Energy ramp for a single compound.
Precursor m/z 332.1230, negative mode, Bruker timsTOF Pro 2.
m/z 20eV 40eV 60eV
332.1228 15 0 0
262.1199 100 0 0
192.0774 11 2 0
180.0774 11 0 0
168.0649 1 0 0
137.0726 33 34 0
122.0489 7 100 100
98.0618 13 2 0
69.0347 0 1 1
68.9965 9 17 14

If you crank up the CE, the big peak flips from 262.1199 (C13H16N3O3-) to 122.0489 (C6H6N2O-).
ADDUCT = [M-H]-
FRAGMENTS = 262.1199 C13H16N3O3-, 192.0774 C9H10N3O2-, 180.0774 C8H10N3O2-, 137.0726 C7H9N2O-, 122.0489 C6H6N2O-, 98.0618 C5H8NO-, 68.9965 CF3-
FORMULA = C14H18F3N3O3
SMILES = COc1ncc(C)cc1NC(=O)N1CCC(O)(C(F)(F)F)CC1
